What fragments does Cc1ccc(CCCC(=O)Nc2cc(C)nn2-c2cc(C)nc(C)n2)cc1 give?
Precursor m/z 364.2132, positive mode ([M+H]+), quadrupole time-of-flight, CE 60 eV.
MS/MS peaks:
82.0532 0.65 (C4H6N2+)
105.0704 1.00 (C8H9+)
122.0719 0.32 (C6H8N3+)
123.0790 0.61
124.0869 0.22 (C6H10N3+)
128.0626 0.32 (C10H8+)
163.0985 0.29
204.1250 0.21 (C10H14N5+)
